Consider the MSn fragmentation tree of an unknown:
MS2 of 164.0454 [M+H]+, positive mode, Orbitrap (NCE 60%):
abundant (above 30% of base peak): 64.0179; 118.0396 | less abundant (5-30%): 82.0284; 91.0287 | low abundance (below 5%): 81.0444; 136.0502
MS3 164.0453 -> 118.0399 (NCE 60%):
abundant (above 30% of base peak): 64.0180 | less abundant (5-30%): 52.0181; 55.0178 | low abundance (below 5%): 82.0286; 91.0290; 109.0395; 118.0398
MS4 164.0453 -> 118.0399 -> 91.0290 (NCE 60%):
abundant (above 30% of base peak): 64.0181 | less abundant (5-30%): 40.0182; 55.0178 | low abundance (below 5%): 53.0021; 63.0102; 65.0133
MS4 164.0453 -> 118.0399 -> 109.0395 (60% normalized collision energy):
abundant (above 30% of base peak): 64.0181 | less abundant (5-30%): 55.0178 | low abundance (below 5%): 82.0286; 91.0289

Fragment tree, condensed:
C7H6N3O2+ -(CH2O2)-> C6H4N3+ -(CHN)-> C5H3N2+
Best-fit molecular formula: C7H5N3O2. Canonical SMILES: c1c[nH]c2ncnc(C(=O)O)c12. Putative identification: 7H-PYRROLO[2,3-D]PYRIMIDINE-4-CARBOXYLIC ACID.
